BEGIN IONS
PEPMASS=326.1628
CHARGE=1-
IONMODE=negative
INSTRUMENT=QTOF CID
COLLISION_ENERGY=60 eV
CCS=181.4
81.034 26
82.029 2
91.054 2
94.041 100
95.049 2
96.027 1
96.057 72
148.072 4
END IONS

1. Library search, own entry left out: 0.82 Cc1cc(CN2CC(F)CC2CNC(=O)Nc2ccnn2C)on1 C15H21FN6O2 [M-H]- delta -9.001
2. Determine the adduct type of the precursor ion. [M-H]-
3. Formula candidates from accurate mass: C17H21N5O2 (+1.7 ppm), C16H26ClN3O2 (-3.9 ppm), C13H29NO6S (-4.5 ppm), C12H27FN3O4P (-6.9 ppm), C11H26ClN5O4 (+8.4 ppm); 30 CHNOPSFCl formulas within 10 ppm
4. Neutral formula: C17H21N5O2
5. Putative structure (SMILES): Cc1ccc(CN2CCC(NC(=O)Cc3cnnn3C)C2=O)cc1
